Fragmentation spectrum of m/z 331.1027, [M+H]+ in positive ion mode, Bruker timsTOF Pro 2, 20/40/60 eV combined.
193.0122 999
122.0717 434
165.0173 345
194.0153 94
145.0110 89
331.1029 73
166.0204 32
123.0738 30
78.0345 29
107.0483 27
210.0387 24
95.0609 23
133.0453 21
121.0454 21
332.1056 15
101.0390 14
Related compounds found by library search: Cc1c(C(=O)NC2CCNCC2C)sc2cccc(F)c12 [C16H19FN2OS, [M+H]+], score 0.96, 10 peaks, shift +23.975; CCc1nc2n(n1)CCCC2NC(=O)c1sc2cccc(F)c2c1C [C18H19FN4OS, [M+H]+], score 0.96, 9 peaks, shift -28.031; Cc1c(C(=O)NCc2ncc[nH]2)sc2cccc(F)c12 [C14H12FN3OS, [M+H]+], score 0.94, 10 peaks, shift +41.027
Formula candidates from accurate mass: C16H15FN4OS (+1.1 ppm), C14H20FN2O2PS (-3.9 ppm), C19H14N4S (+4.6 ppm), C11H21F2N2O3PS (-7.4 ppm); 76 CHNOPSFCl formulas within 10 ppm
What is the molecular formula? C16H15FN4OS
Compound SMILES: Cc1c(C(=O)NC2(c3nnc[nH]3)CCC2)sc2cccc(F)c12
